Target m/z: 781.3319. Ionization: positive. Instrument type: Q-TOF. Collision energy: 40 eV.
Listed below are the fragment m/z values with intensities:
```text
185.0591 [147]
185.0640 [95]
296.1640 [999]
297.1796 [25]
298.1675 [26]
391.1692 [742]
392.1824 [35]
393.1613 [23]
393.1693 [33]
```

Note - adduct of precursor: [2M+H]+. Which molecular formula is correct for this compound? C20H26N2O4S. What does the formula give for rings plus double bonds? 9. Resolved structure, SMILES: COc1cc2ccccc2cc1C(=O)NCC1(NS(C)(=O)=O)CCCCC1.
